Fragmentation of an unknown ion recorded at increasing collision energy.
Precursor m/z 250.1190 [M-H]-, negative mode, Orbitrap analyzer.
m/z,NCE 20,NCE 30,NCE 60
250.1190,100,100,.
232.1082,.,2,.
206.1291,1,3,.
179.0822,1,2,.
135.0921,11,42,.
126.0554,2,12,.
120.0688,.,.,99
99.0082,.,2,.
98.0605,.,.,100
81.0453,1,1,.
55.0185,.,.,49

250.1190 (C12H16N3O3-) dominates at low energy and 98.0605 (C5H8NO-) at high energy.
- Product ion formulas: 135.0921 C8H11N2-; 126.0554 C6H8NO2-; 120.0688 C7H8N2-; 98.0605 C5H8NO-; 55.0185 C3H3O-
- Elemental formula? C12H17N3O3
- Annotation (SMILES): CCN1C(=O)CC(C(=O)O)C1c1cnn(C)c1C
